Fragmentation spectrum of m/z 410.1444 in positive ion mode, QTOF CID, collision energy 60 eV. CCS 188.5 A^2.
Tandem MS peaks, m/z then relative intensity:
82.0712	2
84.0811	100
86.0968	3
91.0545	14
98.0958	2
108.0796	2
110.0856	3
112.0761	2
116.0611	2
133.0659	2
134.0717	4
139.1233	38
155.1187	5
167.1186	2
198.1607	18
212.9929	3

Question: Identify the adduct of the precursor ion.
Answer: [M+H]+
Question: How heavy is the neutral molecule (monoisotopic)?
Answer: 409.1365
Question: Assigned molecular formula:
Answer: C19H28BrN3O2
Question: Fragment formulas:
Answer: 198.1607 C10H20N3O+; 139.1233 C8H15N2+; 84.0811 C5H10N+
Question: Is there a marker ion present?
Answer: 84.0811 = tetrahydropyridinium (piperidine type)
Question: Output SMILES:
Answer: CN1CCCC(N2CCN(C(C)(CO)c3ccc(Br)cc3)CC2)C1=O
